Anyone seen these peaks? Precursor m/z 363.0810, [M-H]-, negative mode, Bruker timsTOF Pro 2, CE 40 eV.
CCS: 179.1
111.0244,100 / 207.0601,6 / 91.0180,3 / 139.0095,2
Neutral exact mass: 364.0893. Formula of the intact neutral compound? C17H17FN2O4S. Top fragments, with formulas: 207.0601 C10H11N2OS-; 91.0180 C6H3O-. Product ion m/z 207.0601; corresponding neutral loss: C7H5FO3. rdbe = 10. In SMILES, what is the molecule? Cc1nc(COc2ccc(F)cc2)sc1C(=O)N1CCCC1C(=O)O.
